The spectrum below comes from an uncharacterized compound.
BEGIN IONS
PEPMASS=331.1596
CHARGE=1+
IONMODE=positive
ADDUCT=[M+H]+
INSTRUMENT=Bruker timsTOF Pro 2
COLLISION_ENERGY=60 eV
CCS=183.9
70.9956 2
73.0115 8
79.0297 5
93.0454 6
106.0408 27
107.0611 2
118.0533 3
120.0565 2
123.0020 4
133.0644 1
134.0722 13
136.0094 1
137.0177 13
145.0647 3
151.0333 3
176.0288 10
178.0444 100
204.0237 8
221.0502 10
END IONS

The [M+H]+ assignment implies a neutral mass of 331.1596 - 1.0073 = 330.1523 Da.
Mass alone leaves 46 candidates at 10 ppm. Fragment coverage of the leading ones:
C14H23FN4O2S -0.8 ppm, 87%
C17H22N4OS +2.7 ppm, 100%
C14H20F2N4O3 +6.0 ppm, 87%
C10H19FN10S +7.4 ppm, 96%
Assigned: C17H22N4OS; ppm error +2.7; rings + double bonds 9.
Annotated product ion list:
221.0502 C9H9N4OS+, loss of C8H14
204.0237 C9H6N3OS+, loss of C8H17N
178.0444 C8H8N3S+, loss of C9H15NO
176.0288 C8H6N3S+, loss of C9H17NO
137.0177 C6H5N2S+, loss of C11H18N2O
123.0020 C5H3N2S+, loss of C12H20N2O
79.0297 C4H3N2+, loss of C13H20N2OS
Hence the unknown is CCC1CCCCC1NC(=O)c1sc(-c2ncccn2)nc1C, corresponding to C17H22N4OS.
